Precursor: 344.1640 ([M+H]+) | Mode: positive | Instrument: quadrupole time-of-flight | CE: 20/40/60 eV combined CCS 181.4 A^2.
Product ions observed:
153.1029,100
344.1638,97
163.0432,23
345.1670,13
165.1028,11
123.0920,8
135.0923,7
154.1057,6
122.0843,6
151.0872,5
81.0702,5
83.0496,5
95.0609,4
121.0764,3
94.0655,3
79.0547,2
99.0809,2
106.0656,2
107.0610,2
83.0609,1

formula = C15H25N3O4S
smiles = Cn1nccc1C1OCCC1CNS(=O)(=O)CC1CCOCC1
name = N-{[(2R,3S)-2-(1-methyl-1H-pyrazol-5-yl)oxolan-3-yl]methyl}-1-(oxan-4-yl)methanesulfonamide
